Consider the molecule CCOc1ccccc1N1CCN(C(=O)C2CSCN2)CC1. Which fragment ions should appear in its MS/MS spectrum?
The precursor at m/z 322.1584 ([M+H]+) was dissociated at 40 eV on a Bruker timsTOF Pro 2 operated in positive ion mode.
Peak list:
strong (>30%): 207.150 [C12H19N2O+] 205.134 [C12H17N2O+] 203.119 [C12H15N2O+] 164.108 [C10H14NO+] 90.038 [C3H8NS+] 88.022 [C3H6NS+]
medium (5-30%): 258.137 [C15H18N2O2+] 177.103 [C10H13N2O+] 175.089 [C7H15N2OS+] 160.076 [C10H10NO+] 150.092 [C9H12NO+] 136.077 [C8H10NO+] 135.068 [C8H9NO+] 134.061 [C8H8NO+] 118.066 [C8H8N+]
CCS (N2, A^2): 178.7
